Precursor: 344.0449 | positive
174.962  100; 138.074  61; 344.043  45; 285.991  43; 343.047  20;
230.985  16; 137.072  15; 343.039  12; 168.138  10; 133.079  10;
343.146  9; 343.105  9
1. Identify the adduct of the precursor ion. [M+NH4]+
2. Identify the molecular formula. C11H10ClF3N2O2S
3. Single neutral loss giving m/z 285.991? C2H6N2
4. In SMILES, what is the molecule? N#CCCN(CC(F)(F)F)S(=O)(=O)c1ccc(Cl)cc1
5. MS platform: Bruker timsTOF Pro 2
6. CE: 20 eV
7. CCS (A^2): 170.6
